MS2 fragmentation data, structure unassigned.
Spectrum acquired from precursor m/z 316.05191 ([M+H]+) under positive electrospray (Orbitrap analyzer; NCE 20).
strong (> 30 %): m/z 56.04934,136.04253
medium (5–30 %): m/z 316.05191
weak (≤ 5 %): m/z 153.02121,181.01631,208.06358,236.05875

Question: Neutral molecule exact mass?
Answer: 315.0444
Question: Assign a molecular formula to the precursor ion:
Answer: C12H15ClN3O3S+
Question: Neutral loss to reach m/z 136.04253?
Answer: C8H5ClN2O
Question: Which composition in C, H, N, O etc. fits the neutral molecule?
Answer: C12H14ClN3O3S
Question: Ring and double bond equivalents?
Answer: 7
Question: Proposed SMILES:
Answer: CS(=O)(=O)CCC(N)c1nc(-c2ccc(Cl)cc2)no1
